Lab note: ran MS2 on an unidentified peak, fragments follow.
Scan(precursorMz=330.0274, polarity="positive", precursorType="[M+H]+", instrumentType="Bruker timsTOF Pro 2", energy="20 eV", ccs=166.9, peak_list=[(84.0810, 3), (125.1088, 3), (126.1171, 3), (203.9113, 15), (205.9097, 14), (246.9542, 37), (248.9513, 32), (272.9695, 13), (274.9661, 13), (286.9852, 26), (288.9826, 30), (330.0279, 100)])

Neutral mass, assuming [M+H]+: 330.0274 - 1.0073 = 329.0201 Da.
Elemental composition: C12H16BrN3OS, +1.1 ppm, RDBE 6.
Fragments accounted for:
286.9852 C10H12BrN2OS+, loss of C2H5N
272.9695 C9H10BrN2OS+, loss of C3H7N
246.9542 C7H8BrN2OS+, loss of C5H9N
203.9113 C5H3BrNOS+, loss of C7H14N2
125.1088 C7H13N2+, loss of C5H4BrNOS
Annotation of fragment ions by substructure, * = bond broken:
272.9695 *CCN(CC*)C(=O)c1nc(C)sc1Br
203.9113 *C(=O)c1nc(C)sc1Br
125.1088 *N1CCN(C2CC2)CC1
It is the C12H16BrN3OS compound drawn as Cc1nc(C(=O)N2CCN(C3CC3)CC2)c(Br)s1.
